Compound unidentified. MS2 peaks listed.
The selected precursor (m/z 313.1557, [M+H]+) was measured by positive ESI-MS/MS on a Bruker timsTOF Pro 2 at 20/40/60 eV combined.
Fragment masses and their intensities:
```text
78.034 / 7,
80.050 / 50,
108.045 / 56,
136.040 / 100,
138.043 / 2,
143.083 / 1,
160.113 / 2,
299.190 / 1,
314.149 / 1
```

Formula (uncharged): C18H20N2O3. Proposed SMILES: O=C(Cn1ccccc1=O)Nc1cccc(OC2CCCC2)c1.
